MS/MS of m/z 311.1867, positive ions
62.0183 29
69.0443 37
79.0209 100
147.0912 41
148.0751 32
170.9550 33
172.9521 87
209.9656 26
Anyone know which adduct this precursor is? [M+H-H2O]+
Formula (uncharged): C18H24N4O2
What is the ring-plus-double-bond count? 9
SMILES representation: O=C(NC1CC(Cn2cccn2)CC1O)c1cc2n(c1)CCCC2
Which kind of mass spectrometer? Orbitrap ID-X
Which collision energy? NCE 30
